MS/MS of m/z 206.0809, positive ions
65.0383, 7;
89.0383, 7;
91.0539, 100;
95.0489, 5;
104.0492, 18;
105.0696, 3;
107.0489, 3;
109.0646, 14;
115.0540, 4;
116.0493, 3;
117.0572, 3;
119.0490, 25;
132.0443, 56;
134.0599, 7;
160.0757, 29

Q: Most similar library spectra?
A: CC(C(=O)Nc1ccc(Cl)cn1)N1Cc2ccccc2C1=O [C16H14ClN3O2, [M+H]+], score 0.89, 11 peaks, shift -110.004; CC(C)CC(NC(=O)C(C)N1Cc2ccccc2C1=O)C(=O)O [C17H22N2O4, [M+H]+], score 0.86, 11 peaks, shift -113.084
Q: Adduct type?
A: [M+H]+
Q: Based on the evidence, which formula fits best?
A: C11H11NO3
Q: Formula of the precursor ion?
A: C11H12NO3+
Q: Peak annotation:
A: 160.0757 C10H10NO+, 132.0443 C8H6NO+, 91.0539 C7H7+
Q: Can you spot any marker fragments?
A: 91.0539 = benzyl/tropylium
Q: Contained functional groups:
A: carboxylic acid; lactam; benzene ring
Q: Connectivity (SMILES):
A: CC(C(=O)O)N1Cc2ccccc2C1=O
Q: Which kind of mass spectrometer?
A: Orbitrap ID-X
Q: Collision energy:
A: 60% (normalized)
